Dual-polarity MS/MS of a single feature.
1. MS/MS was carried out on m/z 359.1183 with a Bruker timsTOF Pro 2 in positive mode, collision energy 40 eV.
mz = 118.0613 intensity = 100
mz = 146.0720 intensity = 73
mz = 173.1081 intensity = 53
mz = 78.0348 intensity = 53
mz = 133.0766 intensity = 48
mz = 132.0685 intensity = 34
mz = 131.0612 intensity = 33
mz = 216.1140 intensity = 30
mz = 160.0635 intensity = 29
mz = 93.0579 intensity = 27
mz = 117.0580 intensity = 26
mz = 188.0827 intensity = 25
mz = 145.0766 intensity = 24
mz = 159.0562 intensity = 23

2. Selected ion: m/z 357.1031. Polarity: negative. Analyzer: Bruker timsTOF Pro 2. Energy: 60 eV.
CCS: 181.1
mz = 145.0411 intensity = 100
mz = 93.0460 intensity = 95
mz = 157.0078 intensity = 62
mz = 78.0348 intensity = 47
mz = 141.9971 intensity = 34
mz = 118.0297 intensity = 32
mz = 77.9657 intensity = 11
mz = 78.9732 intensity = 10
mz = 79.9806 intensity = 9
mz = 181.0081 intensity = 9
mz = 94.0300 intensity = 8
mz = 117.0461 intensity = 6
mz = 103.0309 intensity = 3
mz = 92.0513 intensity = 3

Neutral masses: 358.1110 from 359.1183 as [M+H]+; 358.1104 from 357.1031 as [M-H]-.
Molecular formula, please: C17H18N4O3S
Note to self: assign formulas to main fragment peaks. from the [M+H]+ precursor, 173.1081 C11H13N2+, 146.0720 C8H8N3+, 133.0766 C8H9N2+, 132.0685 C8H8N2+, 78.0348 C5H4N+
Structure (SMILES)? O=C1CC(NS(=O)(=O)c2cccnc2)C(c2cccnc2)N1C1CC1
Compound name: N-[(2S,3R)-1-cyclopropyl-5-oxo-2-(pyridin-3-yl)pyrrolidin-3-yl]pyridine-3-sulfonamide
